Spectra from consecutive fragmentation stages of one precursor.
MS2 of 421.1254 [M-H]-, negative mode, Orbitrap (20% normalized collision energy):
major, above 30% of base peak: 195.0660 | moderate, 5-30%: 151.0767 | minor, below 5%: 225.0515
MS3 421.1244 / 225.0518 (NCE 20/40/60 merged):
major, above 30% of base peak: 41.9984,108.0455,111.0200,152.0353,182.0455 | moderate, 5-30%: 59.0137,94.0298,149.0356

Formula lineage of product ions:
C19H21N2O9-, minus C10H12O4 gives C9H9N2O5-
{"formula": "C19H22N2O9", "class": "Pyrimidine nucleosides", "smiles": "COc1cc(C)c(C(=O)OC2C(O)C(CO)OC2n2ccc(=O)[nH]c2=O)c(OC)c1", "name": "kipukasin E"}
